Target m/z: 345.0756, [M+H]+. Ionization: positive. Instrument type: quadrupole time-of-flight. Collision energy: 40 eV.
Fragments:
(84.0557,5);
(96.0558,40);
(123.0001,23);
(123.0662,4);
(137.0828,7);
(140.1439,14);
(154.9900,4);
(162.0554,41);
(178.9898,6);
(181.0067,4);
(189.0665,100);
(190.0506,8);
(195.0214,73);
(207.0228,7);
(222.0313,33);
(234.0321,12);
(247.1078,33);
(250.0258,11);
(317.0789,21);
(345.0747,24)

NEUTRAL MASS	344.0676
FORMULA	C16H13ClN4O3
SMILES	Cc1nnc2n1CCN(C(=O)c1cc(=O)c3cc(Cl)ccc3o1)C2
